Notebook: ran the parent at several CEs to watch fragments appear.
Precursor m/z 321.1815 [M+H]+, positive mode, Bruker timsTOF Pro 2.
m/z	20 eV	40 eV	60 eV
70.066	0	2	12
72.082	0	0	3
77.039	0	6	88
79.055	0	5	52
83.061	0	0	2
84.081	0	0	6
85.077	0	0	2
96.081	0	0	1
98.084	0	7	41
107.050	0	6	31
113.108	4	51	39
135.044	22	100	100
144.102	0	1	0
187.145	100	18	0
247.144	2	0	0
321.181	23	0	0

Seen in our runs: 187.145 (C9H19N2O2+) tops the low-energy scan, 135.044 (C8H7O2+) tops the high-energy scan.
{"formula": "C17H24N2O4", "smiles": "COC(=O)CCN1CCN(C(=O)c2cccc(C)c2O)C(C)C1", "name": "methyl 3-[4-(2-hydroxy-3-methylbenzoyl)-3-methylpiperazin-1-yl]propanoate"}
